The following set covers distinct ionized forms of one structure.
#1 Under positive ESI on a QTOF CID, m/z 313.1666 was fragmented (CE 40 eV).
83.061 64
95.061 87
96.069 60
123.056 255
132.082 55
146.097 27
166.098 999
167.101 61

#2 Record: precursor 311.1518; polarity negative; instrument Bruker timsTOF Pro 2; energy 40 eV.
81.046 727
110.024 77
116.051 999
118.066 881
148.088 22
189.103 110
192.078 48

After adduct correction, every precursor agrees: 312.1593 from 313.1666 as [M+H]+, 312.1591 from 311.1518 as [M-H]-.
formula: C17H20N4O2
fragments: from the [M-H]- precursor, 189.103 C11H13N2O-, 118.066 C8H8N-, 116.051 C8H6N-, 110.024 C5H4NO2-, 81.046 C4H5N2-
smiles: N1(C(=O)C(C)NC(=O)Cn2ccnc2C)CCc2ccccc21
name: N-[1-(2,3-dihydro-1H-indol-1-yl)-1-oxopropan-2-yl]-2-(2-methyl-1H-imidazol-1-yl)acetamide
